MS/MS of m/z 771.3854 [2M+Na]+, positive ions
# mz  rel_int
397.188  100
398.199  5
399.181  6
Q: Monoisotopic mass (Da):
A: 374.1988
Q: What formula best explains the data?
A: C16H30N4O4S
Q: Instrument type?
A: Bruker timsTOF Pro 2
Q: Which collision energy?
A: 40 eV
Q: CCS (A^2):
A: 267.5
